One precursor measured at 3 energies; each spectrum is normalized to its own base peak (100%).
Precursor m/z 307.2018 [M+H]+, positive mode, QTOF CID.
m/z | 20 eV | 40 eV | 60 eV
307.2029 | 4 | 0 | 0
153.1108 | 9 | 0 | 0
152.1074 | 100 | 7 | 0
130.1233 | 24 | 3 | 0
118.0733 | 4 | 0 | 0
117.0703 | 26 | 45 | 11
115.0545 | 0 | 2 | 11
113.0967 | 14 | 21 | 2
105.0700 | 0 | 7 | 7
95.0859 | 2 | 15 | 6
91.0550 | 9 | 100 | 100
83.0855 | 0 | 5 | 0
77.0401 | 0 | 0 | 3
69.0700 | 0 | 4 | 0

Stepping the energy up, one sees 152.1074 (C9H14NO+) lose its lead to 91.0550 (C7H7+).
{"fragments": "152.1074 C9H14NO+; 130.1233 C7H16NO+; 117.0703 C9H9+; 115.0545 C9H7+; 113.0967 C7H13O+; 95.0859 C7H11+; 91.0550 C7H7+", "formula": "C17H26N2O3", "name": "3-[(2S)-1-hydroxy-3-phenylpropan-2-yl]-1-[1-(oxan-4-yl)ethyl]urea", "smiles": "CC(NC(=O)NC(CO)Cc1ccccc1)C1CCOCC1"}
